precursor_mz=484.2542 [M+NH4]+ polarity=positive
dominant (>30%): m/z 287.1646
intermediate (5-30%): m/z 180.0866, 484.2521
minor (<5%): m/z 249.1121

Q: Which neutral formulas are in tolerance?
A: C24H34O9 (+0.2 ppm), C22H34ClF3N2O3 (-1.4 ppm), C17H32ClFN8O4 (-3.3 ppm), C19H36Cl2N6O3 (-4.8 ppm); 98 CHNOPSFCl formulas within 5 ppm
Q: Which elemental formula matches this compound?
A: C24H34O9
Q: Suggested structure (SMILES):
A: CC(C)=CCc1cc(OC2OC(CO)C(O)C(O)C2O)cc(CC=C(C)C)c1C(O)C(=O)O
Q: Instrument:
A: Orbitrap ID-X
Q: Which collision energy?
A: 15% (normalized)
